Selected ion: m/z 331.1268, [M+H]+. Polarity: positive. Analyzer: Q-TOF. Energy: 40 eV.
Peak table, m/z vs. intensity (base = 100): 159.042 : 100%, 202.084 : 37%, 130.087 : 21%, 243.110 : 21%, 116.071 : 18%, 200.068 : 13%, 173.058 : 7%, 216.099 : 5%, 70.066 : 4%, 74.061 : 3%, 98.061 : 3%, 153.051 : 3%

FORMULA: C15H17F3N2O3
SMILES: O=C(O)CCN1CCN(Cc2ccc(C(F)(F)F)cc2)C(=O)C1
